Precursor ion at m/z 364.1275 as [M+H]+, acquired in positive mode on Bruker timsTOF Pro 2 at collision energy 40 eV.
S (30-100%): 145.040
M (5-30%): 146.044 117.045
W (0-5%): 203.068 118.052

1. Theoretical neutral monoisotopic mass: 363.1195
2. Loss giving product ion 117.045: C11H12F3NO2
3. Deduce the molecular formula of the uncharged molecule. C18H16F3N3O2
4. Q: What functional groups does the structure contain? amide; benzene ring; imidazole; trifluoromethyl
5. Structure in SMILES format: O=C(NCc1ccc(COCC(F)(F)F)cc1)c1ccc2[nH]cnc2c1
